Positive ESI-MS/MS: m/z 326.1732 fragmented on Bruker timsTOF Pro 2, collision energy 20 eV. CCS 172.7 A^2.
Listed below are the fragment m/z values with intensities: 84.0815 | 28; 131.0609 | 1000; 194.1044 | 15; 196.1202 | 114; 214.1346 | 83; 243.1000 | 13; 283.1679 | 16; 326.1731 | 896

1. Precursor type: [M+H]+
2. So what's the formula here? C16H19N7O
3. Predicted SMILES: NC(=O)c1ncn(C2CCCN(Cc3cccc4cn[nH]c34)C2)n1
